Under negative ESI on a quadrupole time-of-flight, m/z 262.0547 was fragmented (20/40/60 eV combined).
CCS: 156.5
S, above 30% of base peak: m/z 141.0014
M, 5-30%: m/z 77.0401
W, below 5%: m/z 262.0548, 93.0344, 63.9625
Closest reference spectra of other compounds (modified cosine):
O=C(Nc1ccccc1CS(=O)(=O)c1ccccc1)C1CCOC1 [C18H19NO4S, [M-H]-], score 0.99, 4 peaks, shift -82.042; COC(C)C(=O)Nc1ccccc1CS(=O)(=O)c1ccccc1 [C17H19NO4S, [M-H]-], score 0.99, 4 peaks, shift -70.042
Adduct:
[M-H]-
Formula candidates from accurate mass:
C13H13NO3S (+1.4 ppm), C8H16F3NOS2 (-2.1 ppm), C7H14N5O2PS (+5.3 ppm), C6H16ClFN3O3P (+6.8 ppm); 25 CHNOPSFCl formulas within 10 ppm
MolecularFormula:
C13H13NO3S
Write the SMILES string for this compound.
Cc1ccc(NS(=O)(=O)c2ccccc2)c(O)c1
